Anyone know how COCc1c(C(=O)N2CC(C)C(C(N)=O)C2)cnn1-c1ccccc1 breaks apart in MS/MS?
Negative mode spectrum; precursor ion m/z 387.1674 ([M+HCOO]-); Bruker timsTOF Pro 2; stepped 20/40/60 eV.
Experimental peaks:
84.0450 : 4% / 127.0877 : 5% / 132.0449 : 4% / 143.0612 : 4% / 171.0569 : 4% / 187.0878 : 17% / 194.0938 : 13% / 341.1608 : 100%
